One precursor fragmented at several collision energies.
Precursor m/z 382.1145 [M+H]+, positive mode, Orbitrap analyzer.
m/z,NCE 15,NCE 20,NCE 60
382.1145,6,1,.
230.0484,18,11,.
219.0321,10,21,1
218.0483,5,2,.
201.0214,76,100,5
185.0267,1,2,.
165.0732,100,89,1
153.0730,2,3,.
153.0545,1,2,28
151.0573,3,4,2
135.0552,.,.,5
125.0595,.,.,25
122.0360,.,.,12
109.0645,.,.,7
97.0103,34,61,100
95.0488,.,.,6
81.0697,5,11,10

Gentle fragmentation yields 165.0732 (C10H13S+) as the main ion, while stronger fragmentation makes 97.0103 (C5H5S+) the main ion.
FRAGMENTS	230.0484 C9H12NO4S+; 201.0214 C8H9O4S+; 165.0732 C10H13S+; 125.0595 C7H9O2+; 122.0360 C7H6O2+; 97.0103 C5H5S+; 81.0697 C6H9+
FORMULA	C18H23NO4S2
SMILES	COc1ccc(S(=O)(=O)NCC2(c3cccs3)CCCC2)c(OC)c1
